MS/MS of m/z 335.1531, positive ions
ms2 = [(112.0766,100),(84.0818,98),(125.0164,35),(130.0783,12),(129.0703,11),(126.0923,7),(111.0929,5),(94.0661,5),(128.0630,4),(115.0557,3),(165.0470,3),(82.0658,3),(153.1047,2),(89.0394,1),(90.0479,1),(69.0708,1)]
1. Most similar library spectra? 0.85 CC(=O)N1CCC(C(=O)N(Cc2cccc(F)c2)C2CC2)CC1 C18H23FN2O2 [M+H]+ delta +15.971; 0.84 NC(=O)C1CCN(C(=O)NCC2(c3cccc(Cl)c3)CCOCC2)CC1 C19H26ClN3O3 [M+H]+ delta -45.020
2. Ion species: [M+H]+
3. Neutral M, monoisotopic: 334.1448
4. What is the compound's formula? C18H23ClN2O2
5. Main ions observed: 130.0783 C10H10+; 129.0703 C10H9+; 126.0923 C7H12NO+; 125.0164 C7H6Cl+; 112.0766 C6H10NO+; 111.0929 C6H11N2+; 94.0661 C6H8N+; 84.0818 C5H10N+
6. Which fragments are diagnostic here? 125.0164 = chlorobenzyl; 84.0818 = tetrahydropyridinium (piperidine type)
7. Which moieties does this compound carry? amide; benzene ring; piperidine; aryl chloride
8. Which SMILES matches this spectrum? CC(=O)N1CCCC(C(=O)N2CC(Cc3ccccc3Cl)C2)C1
9. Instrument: Bruker timsTOF Pro 2
10. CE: 60 eV
11. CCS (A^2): 178.6
